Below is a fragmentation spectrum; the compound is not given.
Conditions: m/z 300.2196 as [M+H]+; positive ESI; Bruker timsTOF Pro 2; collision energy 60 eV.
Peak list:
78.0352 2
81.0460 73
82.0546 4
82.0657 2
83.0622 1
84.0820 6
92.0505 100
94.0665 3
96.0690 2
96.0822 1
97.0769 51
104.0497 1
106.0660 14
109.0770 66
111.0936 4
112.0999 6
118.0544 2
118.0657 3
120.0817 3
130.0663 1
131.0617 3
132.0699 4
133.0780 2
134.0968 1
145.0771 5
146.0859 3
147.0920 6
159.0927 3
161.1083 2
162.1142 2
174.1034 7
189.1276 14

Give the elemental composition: C17H25N5. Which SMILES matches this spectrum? CCn1ccnc1CN1CCN(Cc2cccnc2)CC1C. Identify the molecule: 1-[(1-ethyl-1H-imidazol-2-yl)methyl]-2-methyl-4-[(pyridin-3-yl)methyl]piperazine.
